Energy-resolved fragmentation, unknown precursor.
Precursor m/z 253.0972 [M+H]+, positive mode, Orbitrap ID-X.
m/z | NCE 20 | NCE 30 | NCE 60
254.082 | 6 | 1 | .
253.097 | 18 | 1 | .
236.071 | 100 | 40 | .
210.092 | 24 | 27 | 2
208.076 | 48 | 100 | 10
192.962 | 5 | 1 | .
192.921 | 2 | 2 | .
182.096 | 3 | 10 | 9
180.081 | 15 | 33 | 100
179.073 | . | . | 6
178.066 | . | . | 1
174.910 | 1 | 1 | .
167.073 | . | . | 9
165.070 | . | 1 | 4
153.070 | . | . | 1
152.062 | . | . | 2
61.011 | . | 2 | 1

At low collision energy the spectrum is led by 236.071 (C15H10NO2+); at high energy, 180.081 (C13H10N+) takes over.
1. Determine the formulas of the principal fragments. 236.071 C15H10NO2+, 210.092 C14H12NO+, 208.076 C14H10NO+, 182.096 C13H12N+, 180.081 C13H10N+
2. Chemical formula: C15H12N2O2
3. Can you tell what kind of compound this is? Dibenzazepines
4. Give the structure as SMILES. C(N)(=O)N1c2ccccc2CC(=O)c2ccccc21
5. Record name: Oxcarbazepine
